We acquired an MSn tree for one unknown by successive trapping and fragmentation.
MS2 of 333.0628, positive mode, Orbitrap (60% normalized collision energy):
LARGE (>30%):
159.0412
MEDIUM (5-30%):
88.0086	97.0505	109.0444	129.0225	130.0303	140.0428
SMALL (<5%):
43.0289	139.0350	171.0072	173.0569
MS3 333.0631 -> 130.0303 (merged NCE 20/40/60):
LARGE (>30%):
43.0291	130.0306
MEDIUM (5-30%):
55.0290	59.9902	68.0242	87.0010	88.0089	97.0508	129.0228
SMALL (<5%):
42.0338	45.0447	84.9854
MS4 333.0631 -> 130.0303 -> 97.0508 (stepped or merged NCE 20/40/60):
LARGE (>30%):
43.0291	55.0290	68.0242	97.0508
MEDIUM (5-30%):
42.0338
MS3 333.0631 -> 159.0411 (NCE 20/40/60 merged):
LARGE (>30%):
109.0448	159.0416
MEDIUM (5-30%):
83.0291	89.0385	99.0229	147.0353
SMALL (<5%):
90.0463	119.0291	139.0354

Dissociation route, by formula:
C12H12F3N4O2S+ -(C4H6N4O2S)-> C8H6F3+
adduct	[M+H]+
formula	C12H11F3N4O2S
smiles	COC(=O)Nc1nc(SCc2cccc(C(F)(F)F)c2)n[nH]1
